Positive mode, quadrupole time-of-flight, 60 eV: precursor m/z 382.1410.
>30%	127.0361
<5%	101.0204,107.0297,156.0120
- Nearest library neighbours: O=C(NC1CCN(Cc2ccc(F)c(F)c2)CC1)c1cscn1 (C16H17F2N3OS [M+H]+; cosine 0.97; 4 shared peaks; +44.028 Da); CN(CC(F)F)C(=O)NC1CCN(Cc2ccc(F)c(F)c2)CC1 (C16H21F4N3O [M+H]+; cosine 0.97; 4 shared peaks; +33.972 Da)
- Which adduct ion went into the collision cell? [M+H]+
- Neutral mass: 381.1323
- Which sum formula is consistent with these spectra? C18H21F2N3O2S
- Elemental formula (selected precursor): C18H22F2N3O2S+
- Structure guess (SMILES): c1(C(=O)NC2CCN(Cc3ccc(F)c(F)c3)CC2)csc(COC)n1
